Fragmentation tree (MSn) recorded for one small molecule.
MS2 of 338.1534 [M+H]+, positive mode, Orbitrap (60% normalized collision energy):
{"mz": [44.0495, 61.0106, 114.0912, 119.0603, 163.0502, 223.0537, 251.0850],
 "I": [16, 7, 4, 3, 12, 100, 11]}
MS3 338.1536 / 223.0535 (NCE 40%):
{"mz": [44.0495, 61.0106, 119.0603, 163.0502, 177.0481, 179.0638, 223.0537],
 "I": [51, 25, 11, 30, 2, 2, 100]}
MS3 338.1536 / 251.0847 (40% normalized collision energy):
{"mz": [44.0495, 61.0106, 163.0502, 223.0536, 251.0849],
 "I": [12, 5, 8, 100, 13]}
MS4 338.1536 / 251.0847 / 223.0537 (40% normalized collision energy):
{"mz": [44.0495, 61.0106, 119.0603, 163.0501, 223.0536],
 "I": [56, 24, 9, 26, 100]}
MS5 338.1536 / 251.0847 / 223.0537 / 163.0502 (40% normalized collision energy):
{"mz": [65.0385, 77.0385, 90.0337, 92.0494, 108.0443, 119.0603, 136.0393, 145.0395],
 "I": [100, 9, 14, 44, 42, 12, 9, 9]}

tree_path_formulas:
C16H24N3O3S+, minus C6H13NO gives C10H11N2O2S+
C16H24N3O3S+, minus C4H9NO gives C12H15N2O2S+, minus C2H4 gives C10H11N2O2S+, minus C2H4S gives C8H7N2O2+
Which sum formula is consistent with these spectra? C16H23N3O3S. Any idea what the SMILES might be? S=C(NCCN1CCOCC1)Nc1ccc(C(=O)OCC)cc1.
